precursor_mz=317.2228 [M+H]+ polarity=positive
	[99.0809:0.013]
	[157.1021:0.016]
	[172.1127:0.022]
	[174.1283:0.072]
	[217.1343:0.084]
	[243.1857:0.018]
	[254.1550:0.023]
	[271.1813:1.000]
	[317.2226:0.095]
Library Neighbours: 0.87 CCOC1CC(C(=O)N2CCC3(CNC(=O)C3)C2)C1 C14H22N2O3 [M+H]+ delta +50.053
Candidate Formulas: C19H28N2O2 (+1.4 ppm), C16H29FN2O3 (-2.2 ppm), C18H33ClO2 (-4.4 ppm), C14H28F4N2O (+5.5 ppm), C12H25FN8O (+6.3 ppm); 12 CHNOPSFCl formulas within 10 ppm
Formula: C19H28N2O2
Fragments: 271.1813 C17H23N2O+, 217.1343 C13H17N2O+, 174.1283 C12H16N+
Neutral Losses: C2H6O (ethanol) to 271.1813
Smiles: CCOC(C(=O)N1CCC(CN)(c2ccccc2)CC1)C1CC1
Instrument: Bruker timsTOF Pro 2
Collision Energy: 20 eV
Ccs: 177.8
